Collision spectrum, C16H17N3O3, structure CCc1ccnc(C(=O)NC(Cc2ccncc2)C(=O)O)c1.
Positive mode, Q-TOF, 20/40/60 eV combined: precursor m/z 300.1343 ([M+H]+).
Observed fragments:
>30%: m/z 150.056 [C8H8NO2+]	104.050 [C7H6N+]
5-30%: m/z 151.087 [C8H11N2O+]	134.060 [C8H8NO+]	106.066 [C7H8N+]
<5%: m/z 300.135 [C16H18N3O3+]	122.060 [C7H8NO+]	94.065 [C6H8N+]	93.058 [C6H7N+]	79.054	77.039 [C6H5+]
CCS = 176.5
